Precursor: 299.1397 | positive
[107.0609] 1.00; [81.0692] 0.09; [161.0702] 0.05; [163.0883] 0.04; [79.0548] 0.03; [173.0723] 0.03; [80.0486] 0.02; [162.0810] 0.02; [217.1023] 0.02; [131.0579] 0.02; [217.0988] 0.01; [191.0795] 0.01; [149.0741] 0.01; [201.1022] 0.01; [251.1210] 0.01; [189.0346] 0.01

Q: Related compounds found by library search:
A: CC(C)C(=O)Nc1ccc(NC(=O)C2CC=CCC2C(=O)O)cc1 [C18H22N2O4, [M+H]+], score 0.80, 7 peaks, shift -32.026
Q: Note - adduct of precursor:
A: [M+H-H2O]+
Q: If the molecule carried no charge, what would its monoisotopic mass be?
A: 316.1423
Q: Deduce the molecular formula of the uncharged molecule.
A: C17H20N2O4
Q: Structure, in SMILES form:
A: CCC(=O)Nc1ccc(NC(=O)C2CC=CCC2C(=O)O)cc1
Q: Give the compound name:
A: 6-[(4-propanamidophenyl)carbamoyl]cyclohex-3-ene-1-carboxylic acid
Q: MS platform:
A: Bruker timsTOF Pro 2
Q: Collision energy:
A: 40 eV
Q: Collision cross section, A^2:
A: 177.7
